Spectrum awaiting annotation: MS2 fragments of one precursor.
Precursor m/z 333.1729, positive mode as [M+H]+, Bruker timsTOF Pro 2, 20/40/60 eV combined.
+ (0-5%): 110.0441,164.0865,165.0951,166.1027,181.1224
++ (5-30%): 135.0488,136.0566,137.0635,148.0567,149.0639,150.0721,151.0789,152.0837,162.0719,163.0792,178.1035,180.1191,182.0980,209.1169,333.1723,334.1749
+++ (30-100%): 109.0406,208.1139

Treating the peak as [M+H]+ leaves a neutral of 333.1729 - 1.0073 = 332.1656 Da.
formula_candidates=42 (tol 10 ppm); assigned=C17H21FN4O2; error=+2.3 ppm; rdbe=9
With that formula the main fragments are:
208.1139 C12H15FNO+, loss of C5H7N3O
182.0980 C10H13FNO+, loss of C7H9N3O
180.1191 C11H15FN+, loss of C6H7N3O2
178.1035 C11H13FN+, loss of C6H9N3O2
162.0719 C10H9FN+, loss of C7H13N3O2
150.0721 C9H9FN+, loss of C8H13N3O2
148.0567 C9H7FN+, loss of C8H15N3O2
136.0566 C8H7FN+, loss of C9H15N3O2
135.0488 C8H6FN+, loss of C9H16N3O2
Observed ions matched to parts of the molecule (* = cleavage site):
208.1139 *C(C)c1cc(F)ccc1N1CCOCC1
182.0980 *c1cc(F)ccc1N1CCOCC1
136.0566 *NC(C)c1cc(F)ccc1*
135.0488 *NC(C)c1cc(F)ccc1*
Conclusion: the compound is Cc1[nH]ncc1C(=O)NC(C)c1cc(F)ccc1N1CCOCC1, formula C17H21FN4O2.
